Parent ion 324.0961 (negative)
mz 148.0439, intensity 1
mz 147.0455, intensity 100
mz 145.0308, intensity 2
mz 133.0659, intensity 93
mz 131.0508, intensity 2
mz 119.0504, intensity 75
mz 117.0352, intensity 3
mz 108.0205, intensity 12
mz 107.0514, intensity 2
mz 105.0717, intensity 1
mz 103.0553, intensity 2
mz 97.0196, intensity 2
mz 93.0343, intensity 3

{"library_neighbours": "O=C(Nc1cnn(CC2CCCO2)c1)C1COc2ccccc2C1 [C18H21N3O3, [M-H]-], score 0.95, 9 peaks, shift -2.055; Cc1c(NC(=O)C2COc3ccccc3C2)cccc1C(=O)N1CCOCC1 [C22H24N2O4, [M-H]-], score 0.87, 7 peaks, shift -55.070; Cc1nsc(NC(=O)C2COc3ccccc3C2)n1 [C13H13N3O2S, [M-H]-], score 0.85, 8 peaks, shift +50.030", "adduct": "[M-H]-", "formula": "C15H14F3N3O2", "fragments": "147.0455 C9H7O2-, 133.0659 C9H9O-, 119.0504 C8H7O-, 108.0205 C4H2N3O-", "groups": "amide, benzene ring, pyrazole, trifluoromethyl", "smiles": "O=C(Nc1cnn(CC(F)(F)F)c1)C1COc2ccccc2C1", "name": "N-[1-(2,2,2-trifluoroethyl)-1H-pyrazol-4-yl]-3,4-dihydro-2H-1-benzopyran-3-carboxamide", "instrument": "Bruker timsTOF Pro 2", "collision_energy": "40 eV", "ccs": "186.4"}
